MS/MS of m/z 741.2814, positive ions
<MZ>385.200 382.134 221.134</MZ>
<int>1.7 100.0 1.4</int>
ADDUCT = [2M+Na]+
FORMULA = C16H20F3N3O3
PRECURSOR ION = C32H40F6N6NaO6+
RDBE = 7
GROUPS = amide; tertiary amine; benzene ring; morpholine; trifluoromethyl
SMILES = CNC(=O)c1cccc(CNC(=O)C2COCCN2CC(F)(F)F)c1
INSTRUMENT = Bruker timsTOF Pro 2
COLLISION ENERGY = 60 eV
CCS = 251.3
